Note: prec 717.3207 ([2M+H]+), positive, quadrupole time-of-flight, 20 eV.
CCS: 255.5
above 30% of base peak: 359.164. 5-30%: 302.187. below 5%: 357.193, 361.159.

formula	C16H26N2O5S
